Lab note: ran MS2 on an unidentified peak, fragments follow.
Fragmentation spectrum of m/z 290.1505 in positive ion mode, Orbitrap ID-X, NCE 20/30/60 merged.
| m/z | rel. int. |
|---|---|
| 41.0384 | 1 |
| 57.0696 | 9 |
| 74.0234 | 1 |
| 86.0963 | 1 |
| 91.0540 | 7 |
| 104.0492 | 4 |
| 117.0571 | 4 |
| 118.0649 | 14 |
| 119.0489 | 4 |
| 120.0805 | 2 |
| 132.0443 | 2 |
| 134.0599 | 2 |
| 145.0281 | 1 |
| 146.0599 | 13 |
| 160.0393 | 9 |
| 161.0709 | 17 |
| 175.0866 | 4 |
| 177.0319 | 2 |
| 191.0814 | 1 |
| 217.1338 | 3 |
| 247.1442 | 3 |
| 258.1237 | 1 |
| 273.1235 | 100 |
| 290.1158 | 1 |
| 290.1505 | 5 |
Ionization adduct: [M+H]+. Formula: C15H19N3O3. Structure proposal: Cc1ccc(C(N)=O)cc1N1C(=O)CN(CC(C)C)C1=O.
